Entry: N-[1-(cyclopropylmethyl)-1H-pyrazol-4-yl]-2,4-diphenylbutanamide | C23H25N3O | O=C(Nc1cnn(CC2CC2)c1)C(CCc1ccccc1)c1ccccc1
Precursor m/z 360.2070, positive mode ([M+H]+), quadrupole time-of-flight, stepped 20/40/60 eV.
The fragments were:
|| m/z || intensity ||
|| 360.2077 || 1.000 ||
|| 318.1606 || 0.069 ||
|| 306.1604 || 0.518 ||
|| 145.1018 || 0.060 ||
|| 138.1033 || 0.059 ||
|| 117.0706 || 0.354 ||
|| 91.0549 || 0.724 ||
|| 84.0559 || 0.062 ||
CCS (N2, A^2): 198.9
